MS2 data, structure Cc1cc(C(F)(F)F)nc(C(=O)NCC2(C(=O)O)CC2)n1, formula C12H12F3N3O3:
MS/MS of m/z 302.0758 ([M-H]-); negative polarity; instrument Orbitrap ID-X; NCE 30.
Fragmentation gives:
41.9980 (100, CNO-), 101.0393 (6), 140.0348 (14, C6H6NO3-), 161.0328 (16, C6H4F3N2-), 201.0637 (6), 204.0385 (50, C7H5F3N3O-), 238.0793 (17, C11H10F2N3O-), 302.0750 (85, C12H11F3N3O3-)
